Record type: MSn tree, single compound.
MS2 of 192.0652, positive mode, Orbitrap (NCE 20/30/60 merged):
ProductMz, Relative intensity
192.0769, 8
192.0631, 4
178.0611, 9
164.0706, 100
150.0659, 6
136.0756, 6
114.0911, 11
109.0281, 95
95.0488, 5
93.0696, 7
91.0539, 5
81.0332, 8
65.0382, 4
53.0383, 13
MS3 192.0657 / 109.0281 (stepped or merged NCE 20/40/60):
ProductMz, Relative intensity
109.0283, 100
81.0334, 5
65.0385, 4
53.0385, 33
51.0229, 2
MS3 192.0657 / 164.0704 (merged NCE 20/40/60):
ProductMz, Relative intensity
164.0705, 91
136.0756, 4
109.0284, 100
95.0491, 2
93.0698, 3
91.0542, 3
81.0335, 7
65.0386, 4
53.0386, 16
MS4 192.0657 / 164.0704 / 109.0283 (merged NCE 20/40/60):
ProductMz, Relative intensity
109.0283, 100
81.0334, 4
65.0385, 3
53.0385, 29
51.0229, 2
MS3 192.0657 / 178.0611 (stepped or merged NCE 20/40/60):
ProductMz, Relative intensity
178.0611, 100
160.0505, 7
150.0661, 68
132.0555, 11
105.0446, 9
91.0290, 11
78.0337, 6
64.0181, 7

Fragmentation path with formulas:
C10H10NO3+, minus C4H5NO gives C6H5O2+
C10H10NO3+, minus CO gives C9H10NO2+, minus C3H5N gives C6H5O2+
C10H10NO3+, minus N gives C10H10O3+
Give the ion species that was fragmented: [M+H-H2O]+. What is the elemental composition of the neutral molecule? C10H11NO4. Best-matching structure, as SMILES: Cc1ccoc1C(=O)NC1(C(=O)O)CC1.
